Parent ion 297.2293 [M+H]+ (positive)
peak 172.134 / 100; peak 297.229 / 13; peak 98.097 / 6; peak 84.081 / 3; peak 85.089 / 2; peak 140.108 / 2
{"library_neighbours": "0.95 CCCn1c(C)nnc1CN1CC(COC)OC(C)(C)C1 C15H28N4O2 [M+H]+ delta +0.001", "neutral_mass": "296.2212", "candidate_formulas": "C8H28N10S (+0.4 ppm), C12H29FN4O3 (-1.2 ppm), C15H28N4O2 (+2.7 ppm), C10H29ClN8 (+5.6 ppm), C8H25FN10O (+7.9 ppm); 6 CHNOPSFCl formulas within 10 ppm", "formula": "C15H28N4O2", "rdbe": "4", "groups": "methoxy, tertiary amine, morpholine", "smiles": "C(OC)C1CN(Cc2ncnn2CC(C)C)CC(C)(C)O1", "instrument": "Bruker timsTOF Pro 2", "collision_energy": "20/40/60 eV combined", "ccs": "172.0"}
